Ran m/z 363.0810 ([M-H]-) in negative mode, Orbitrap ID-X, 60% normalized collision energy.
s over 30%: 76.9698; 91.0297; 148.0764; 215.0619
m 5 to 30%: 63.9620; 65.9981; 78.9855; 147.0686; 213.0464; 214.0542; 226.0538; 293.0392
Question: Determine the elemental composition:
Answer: C17H17FN2O4S
Question: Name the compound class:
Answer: Benzoxazines / Benzoxazinones
Question: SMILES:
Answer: CC1(C)Oc2cc(NS(C)(=O)=O)ccc2N(c2ccc(F)cc2)C1=O
